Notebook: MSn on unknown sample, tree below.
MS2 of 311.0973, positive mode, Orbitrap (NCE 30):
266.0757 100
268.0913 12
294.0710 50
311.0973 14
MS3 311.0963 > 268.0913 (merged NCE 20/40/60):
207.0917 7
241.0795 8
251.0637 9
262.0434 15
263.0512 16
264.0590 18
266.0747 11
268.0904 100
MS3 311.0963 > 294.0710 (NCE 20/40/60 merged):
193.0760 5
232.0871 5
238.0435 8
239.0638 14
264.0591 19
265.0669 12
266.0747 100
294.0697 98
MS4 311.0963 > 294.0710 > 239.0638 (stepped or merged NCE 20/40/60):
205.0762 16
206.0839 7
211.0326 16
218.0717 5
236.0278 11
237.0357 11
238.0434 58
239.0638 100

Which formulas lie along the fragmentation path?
C16H15N4OS+ -(CHNO)-> C15H14N3S+
C16H15N4OS+ -(H3N)-> C16H12N3OS+ -(C2HNO)-> C14H11N2S+
Precursor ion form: [M+H]+
Elemental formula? C16H14N4OS
Proper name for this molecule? 2-{[3-cyano-4-(3-pyridinyl)-6,7-dihydro-5H-cyclopenta[b]pyridin-2-yl]sulfanyl}acetamide
In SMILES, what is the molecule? c1(SCC(N)=O)nc2c(c(-c3cccnc3)c1C#N)CCC2
